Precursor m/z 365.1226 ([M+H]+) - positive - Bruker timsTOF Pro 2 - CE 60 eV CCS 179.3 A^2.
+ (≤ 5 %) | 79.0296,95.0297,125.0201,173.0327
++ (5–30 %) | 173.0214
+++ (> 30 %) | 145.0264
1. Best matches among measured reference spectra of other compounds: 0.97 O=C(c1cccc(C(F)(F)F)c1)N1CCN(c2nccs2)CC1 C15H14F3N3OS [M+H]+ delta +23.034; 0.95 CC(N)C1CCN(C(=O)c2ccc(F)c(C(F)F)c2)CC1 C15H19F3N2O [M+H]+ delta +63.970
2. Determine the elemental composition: C17H15F3N4O2
3. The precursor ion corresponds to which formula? C17H16F3N4O2+
4. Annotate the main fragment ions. 173.0214 C8H4F3O+; 145.0264 C7H4F3+
5. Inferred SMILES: FC(F)(F)c1cccc(C(=O)N2CCN(C(=O)c3cnccn3)CC2)c1
